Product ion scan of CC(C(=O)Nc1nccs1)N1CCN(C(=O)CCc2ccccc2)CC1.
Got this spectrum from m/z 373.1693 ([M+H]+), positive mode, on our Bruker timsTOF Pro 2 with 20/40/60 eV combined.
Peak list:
high: 105.070 [C8H9+] 113.108 [C6H13N2+] 245.166 [C15H21N2O+] 373.170 [C19H25N4O2S+]
mid: 70.065 [C4H8N+] 91.054 [C7H7+] 202.124 [C13H16NO+]
low: 84.081 [C5H10N+] 98.084 [C5H10N2+] 176.108 [C11H14NO+] 241.113 [C10H17N4OS+]
Ion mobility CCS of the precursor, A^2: 180.7
